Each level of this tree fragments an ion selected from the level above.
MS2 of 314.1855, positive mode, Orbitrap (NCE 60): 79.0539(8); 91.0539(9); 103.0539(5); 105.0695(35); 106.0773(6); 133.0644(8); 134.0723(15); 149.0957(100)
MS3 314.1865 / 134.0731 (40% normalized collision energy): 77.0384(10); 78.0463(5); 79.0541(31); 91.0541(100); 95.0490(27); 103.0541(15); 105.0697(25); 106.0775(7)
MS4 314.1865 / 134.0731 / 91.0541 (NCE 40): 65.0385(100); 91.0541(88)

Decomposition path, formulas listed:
C18H24N3O2+, minus C9H14N3O gives C9H10O+, minus C2H3O gives C7H7+
- What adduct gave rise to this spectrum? [M+H]+
- Give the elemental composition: C18H23N3O2
- What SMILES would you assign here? COc1c(C)cc(CN(C)C(=O)c2n[nH]c3c2CCC3)cc1C
